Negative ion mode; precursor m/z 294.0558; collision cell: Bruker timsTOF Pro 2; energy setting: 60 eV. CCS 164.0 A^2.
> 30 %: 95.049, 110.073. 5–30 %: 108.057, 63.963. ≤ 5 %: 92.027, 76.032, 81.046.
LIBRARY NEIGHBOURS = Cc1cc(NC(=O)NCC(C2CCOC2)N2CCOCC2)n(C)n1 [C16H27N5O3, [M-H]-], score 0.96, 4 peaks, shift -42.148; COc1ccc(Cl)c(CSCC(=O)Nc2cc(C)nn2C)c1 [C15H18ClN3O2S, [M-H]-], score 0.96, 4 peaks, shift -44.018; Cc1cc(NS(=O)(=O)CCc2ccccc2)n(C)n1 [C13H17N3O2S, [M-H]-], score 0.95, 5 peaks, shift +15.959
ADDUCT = [M-H]-
CANDIDATE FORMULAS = C12H13N3O4S (+1.4 ppm), C9H14FN3O5S (-2.5 ppm), C8H6F5N7 (+8.8 ppm); 51 CHNOPSFCl formulas within 10 ppm
FORMULA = C12H13N3O4S
GROUPS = carboxylic acid; sulfonamide; benzene ring; pyrazole
SMILES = Cc1cc(NS(=O)(=O)c2cccc(C(=O)O)c2)n(C)n1
